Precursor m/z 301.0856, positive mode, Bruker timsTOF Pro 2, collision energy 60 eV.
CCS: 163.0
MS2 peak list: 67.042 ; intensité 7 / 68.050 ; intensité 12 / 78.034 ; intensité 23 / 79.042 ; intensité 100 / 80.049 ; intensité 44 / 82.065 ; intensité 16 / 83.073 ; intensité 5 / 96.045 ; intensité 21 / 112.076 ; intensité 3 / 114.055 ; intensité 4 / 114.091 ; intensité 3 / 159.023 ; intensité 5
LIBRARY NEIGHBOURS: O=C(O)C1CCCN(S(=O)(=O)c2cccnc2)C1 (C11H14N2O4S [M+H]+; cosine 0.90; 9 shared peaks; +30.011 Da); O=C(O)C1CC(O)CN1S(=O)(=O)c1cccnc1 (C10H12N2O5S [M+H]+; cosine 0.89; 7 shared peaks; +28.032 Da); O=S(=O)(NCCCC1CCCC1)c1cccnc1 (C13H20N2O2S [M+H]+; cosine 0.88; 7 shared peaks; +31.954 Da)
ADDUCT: [M+H]+
FORMULA: C12H16N2O5S
FRAGMENTS: 80.049 C5H6N+; 79.042 C5H5N+; 78.034 C5H4N+
SMILES: COCC1(C(=O)O)CCCN1S(=O)(=O)c1cccnc1
NAME: 2-(methoxymethyl)-1-(pyridine-3-sulfonyl)pyrrolidine-2-carboxylic acid
